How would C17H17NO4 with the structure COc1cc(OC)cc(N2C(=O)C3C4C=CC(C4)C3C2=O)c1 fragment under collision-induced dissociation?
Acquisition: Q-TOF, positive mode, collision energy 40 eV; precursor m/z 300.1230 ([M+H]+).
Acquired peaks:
234.0769: 100 [C12H12NO4+], 192.0666: 47 [C10H10NO3+], 122.0372: 23 [C7H6O2+], 137.0609: 14 [C8H9O2+], 206.0822: 13 [C11H12NO3+], 191.0585: 12 [C10H9NO3+]
219.0536: 7 [C11H9NO4+], 175.0632: 7 [C10H9NO2+]
Ion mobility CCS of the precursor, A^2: 166.6
